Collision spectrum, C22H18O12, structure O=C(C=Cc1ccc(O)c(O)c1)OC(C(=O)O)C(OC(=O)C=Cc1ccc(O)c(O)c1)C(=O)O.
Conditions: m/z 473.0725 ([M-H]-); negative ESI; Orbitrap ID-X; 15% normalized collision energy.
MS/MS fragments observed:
strong [30-100%]	149.0092 [C4H5O6-], 311.0395 [C13H11O9-]
medium [5-30%]	112.9880 [C4HO4-], 179.0349 [C9H7O4-], 293.0291 [C13H9O8-]
weak [0-5%]	473.0713 [C22H17O12-]
